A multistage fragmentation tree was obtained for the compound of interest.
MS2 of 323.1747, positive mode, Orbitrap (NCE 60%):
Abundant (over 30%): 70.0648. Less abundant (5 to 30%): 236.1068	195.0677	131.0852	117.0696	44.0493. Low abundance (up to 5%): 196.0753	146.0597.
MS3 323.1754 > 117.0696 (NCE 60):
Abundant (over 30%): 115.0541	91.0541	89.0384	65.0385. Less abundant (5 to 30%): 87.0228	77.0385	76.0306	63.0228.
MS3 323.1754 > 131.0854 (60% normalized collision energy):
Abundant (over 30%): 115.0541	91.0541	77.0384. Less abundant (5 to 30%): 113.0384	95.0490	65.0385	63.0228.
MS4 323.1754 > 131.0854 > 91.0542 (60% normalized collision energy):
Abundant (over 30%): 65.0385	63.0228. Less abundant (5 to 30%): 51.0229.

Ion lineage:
C20H23N2O2+ -(C11H14N2O2)-> C9H9+
C20H23N2O2+ -(C10H12N2O2)-> C10H11+ -(C3H4)-> C7H7+
1. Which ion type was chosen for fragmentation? [M+H]+
2. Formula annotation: C20H22N2O2
3. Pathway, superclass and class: Alkaloids; Tryptophan alkaloids; Corynanthe type
4. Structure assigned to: Gelsemine
5. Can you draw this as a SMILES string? C=CC12CN(C)C3C4COC(CC41)C1(C(=O)Nc4ccccc41)C32
6. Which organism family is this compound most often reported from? Gelsemiaceae
